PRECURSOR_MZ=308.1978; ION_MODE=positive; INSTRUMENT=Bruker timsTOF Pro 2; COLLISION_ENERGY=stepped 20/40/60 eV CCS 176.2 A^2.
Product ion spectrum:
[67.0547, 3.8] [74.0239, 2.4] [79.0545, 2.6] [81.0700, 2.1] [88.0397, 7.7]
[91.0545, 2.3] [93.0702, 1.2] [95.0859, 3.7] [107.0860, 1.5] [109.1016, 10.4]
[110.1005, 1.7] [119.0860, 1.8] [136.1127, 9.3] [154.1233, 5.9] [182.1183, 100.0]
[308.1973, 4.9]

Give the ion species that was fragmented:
[M+H]+
What's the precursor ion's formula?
C16H26N3O3+
Which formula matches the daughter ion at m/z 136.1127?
C9H14N+
What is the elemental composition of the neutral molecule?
C16H25N3O3
Write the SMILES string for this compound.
o1nc(CC(C)C)nc1CN1C(C(=O)O)CC2CCCCC21
